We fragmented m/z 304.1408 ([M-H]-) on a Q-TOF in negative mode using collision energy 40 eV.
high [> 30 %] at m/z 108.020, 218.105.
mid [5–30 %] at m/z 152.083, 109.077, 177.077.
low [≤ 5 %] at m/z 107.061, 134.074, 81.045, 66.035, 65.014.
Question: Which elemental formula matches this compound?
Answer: C14H19N5O3
Question: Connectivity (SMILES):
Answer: CCCc1cc(C(=O)Nc2ccn(C(C)(C)C(=O)O)n2)[nH]n1
